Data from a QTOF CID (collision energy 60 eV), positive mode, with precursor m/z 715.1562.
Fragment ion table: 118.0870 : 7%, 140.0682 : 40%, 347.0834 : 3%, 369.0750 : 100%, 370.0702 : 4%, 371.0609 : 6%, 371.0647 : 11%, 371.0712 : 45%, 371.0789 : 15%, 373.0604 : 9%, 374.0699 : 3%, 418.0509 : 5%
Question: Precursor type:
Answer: [2M+Na]+
Question: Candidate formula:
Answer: C15H20Cl2N2O3
Question: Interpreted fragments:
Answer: 140.0682 C5H11NNaO2+; 118.0870 C5H12NO2+
Question: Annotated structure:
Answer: CC(CNC(=O)N1CC(O)CC1CO)c1c(Cl)cccc1Cl
